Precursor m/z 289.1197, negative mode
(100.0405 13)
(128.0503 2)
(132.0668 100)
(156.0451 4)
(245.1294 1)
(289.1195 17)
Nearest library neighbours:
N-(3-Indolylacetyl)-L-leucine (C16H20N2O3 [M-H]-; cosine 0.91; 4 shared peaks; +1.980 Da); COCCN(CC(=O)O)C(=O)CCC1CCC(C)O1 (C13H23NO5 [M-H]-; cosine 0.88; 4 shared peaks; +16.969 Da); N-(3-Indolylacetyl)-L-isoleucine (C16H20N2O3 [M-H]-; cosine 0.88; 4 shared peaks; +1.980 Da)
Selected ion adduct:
[M-H]-
Possible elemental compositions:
C15H18N2O4 (+1.1 ppm), C18H17F3 (-4.3 ppm), C16H19FN2S (+5.8 ppm), C13H23FN2S2 (-5.8 ppm); 28 CHNOPSFCl formulas within 10 ppm
So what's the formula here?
C15H18N2O4
Top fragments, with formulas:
156.0451 C10H6NO-; 132.0668 C5H10NO3-; 100.0405 C4H6NO2-
Structure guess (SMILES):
COCCC(NC(=O)Cc1c[nH]c2ccccc12)C(=O)O
What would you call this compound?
2-[2-(1H-indol-3-yl)acetamido]-4-methoxybutanoic acid
Instrument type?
Bruker timsTOF Pro 2
Collision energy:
stepped 20/40/60 eV
CCS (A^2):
176.1
